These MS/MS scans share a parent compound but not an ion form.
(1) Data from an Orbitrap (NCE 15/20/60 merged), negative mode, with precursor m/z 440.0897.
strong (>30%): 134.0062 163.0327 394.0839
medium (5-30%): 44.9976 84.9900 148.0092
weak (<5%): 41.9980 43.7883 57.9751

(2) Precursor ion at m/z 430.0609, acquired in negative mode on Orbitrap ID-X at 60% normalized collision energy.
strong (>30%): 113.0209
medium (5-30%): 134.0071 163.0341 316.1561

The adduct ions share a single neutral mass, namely 395.0915 from 440.0897 as [M+HCOO]-, 395.0915 from 430.0609 as [M+Cl]-.
1. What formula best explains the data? C18H16F3N3O2S
2. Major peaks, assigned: from the [M+HCOO]- precursor, 394.0839 C18H15F3N3O2S-, 84.9900 CF3O-
3. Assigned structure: CN(CC(=O)NCc1ccc(OC(F)(F)F)cc1)c1nc2ccccc2s1
